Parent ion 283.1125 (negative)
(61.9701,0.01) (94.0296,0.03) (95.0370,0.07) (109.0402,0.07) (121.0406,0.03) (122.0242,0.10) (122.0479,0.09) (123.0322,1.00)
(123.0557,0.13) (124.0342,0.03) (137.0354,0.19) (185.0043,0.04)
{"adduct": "[M-H]-", "neutral_mass": "284.1195", "formula": "C13H20N2O3S", "precursor_ion": "C13H19N2O3S-", "groups": "sulfonamide; pyridine", "smiles": "Cc1cc(NS(=O)(=O)CCC2CCCC2)c[nH]c1=O", "instrument": "Bruker timsTOF Pro 2", "collision_energy": "60 eV", "ccs": "170.4"}
